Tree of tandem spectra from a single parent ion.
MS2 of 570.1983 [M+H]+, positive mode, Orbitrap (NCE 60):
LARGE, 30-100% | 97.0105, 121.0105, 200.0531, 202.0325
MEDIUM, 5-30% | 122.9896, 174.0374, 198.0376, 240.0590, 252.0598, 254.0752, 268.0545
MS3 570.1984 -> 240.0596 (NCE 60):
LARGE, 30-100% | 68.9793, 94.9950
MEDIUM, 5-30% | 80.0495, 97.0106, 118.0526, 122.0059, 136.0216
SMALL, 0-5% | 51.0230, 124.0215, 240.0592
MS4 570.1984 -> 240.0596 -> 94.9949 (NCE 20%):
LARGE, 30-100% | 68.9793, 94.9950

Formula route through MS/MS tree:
C31H32N5O2S2+ -(C18H22N2O2S)-> C13H10N3S+
1. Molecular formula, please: C31H31N5O2S2
2. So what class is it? Anilides
3. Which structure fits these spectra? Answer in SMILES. COCCCc1sc(-c2ccccc2)nc1C(=O)Nc1ccccc1-c1nc2cc(CN3CCCC3)cnc2s1
